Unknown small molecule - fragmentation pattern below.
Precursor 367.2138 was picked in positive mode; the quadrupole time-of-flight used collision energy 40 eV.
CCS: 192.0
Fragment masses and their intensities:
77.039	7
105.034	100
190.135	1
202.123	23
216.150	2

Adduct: [M+H]+
Formula: C21H26N4O2
Smiles: c1ccccc1C(=O)N1CCCC(C)(C(=O)Nc2cc3n(n2)CCCC3)C1
